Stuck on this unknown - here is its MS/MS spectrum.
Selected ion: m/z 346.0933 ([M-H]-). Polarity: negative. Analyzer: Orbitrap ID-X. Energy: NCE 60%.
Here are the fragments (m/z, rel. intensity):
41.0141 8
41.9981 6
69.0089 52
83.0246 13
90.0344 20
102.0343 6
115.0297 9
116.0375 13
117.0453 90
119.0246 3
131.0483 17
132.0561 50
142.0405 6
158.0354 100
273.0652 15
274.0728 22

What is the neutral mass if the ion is [M-H]-? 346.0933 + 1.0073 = 347.1006 Da.
The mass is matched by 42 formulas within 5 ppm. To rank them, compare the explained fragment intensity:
C12H14N9O2P -0.7 ppm, 100%
C13H14ClN9O -1.2 ppm, 100%
C10H17N7O5S -1.8 ppm, 100%
C18H13N5O3 -3.6 ppm, 100%
Fragment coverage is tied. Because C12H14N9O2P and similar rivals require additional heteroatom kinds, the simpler C18H13N5O3 is chosen (-3.6 ppm; RDBE 15).
How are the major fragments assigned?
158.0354 C8H4N3O-, loss of C10H8N2O2
132.0561 C7H6N3-, loss of C11H6N2O3
117.0453 C7H5N2-, loss of C11H7N3O3
90.0344 C6H4N-, loss of C12H8N4O3
69.0089 C2HN2O-, loss of C16H11N3O2
Q: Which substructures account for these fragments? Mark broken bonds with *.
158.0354 *Nc1cccc(-c2noc(*)n2)c1
90.0344 *Nc1cccc(*)c1
69.0089 *c1ncon1
Our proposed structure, Cc1nc(-c2cccc(NC(=O)c3ccc(-c4ncon4)cc3)c2)no1, matches the formula C18H13N5O3.
